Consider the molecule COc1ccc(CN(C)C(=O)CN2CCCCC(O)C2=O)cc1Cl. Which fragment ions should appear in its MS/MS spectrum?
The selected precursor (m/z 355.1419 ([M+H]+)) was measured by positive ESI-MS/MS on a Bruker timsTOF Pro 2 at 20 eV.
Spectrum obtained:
* 114.092   3 (C6H12NO+)
* 142.088   24 (C7H12NO2+)
* 155.027   92 (C8H8ClO+)
* 170.082   100 (C8H12NO3+)
